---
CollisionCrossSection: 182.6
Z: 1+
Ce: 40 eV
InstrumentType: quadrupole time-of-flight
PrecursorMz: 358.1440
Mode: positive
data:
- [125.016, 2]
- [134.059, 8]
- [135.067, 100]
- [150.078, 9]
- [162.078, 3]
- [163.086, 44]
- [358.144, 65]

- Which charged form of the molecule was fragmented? [M+H]+
- What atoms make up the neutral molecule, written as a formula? C18H20ClN5O
- Structural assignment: Cc1nnc2ccc(NCC3(c4cccc(Cl)c4)CCOCC3)nn12
